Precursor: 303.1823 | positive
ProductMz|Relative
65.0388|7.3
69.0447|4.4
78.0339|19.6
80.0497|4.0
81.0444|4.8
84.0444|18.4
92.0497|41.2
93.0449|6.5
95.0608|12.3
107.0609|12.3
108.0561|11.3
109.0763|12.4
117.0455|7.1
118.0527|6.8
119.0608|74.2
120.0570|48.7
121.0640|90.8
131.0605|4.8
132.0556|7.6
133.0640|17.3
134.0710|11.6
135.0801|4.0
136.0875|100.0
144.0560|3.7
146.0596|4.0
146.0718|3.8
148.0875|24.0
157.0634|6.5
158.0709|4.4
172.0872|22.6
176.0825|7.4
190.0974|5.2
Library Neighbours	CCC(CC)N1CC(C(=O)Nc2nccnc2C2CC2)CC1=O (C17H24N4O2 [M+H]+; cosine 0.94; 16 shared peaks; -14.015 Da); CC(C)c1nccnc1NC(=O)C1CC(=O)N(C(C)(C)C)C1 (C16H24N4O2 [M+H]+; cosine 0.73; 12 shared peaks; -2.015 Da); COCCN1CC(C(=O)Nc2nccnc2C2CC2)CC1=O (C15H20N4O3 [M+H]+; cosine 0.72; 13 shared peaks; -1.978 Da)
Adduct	[M+H]+
Candidate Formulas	C16H22N4O2 (+2.5 ppm), C14H27N2O3P (-3.0 ppm), C16H30OS2 (+4.0 ppm), C11H20F2N8 (-9.5 ppm); 16 CHNOPSFCl formulas within 10 ppm
Formula	C16H22N4O2
Fragments	136.0875 C7H10N3+; 121.0640 C8H9O+; 119.0608 C7H7N2+
Smiles	CC(C)(C)N1CC(C(=O)Nc2nccnc2C2CC2)CC1=O
Name	1-tert-butyl-N-(3-cyclopropylpyrazin-2-yl)-5-oxopyrrolidine-3-carboxamide
Instrument	Bruker timsTOF Pro 2
Collision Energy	60 eV
Ccs	170.1
